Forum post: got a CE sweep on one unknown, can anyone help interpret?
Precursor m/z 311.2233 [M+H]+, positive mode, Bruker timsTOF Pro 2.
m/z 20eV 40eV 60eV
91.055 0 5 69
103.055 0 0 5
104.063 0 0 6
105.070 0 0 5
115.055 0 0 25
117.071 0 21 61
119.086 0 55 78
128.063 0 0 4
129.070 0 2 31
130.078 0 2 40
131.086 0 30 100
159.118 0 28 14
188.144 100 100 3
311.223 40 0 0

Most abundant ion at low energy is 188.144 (C13H18N+); at high energy it is 131.086 (C10H11+).
1. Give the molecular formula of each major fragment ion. 188.144 C13H18N+, 159.118 C12H15+, 131.086 C10H11+, 130.078 C10H10+, 129.070 C10H9+, 119.086 C9H11+, 117.071 C9H9+, 115.055 C9H7+
2. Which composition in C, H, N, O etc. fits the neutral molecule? C19H26N4
3. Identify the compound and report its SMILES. CCc1ccc(C2CCN(Cc3nnc4n3CCCC4)C2)cc1
4. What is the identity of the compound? 3-(4-ethylphenyl)-1-({5H,6H,7H,8H-[1,2,4]triazolo[4,3-a]pyridin-3-yl}methyl)pyrrolidine
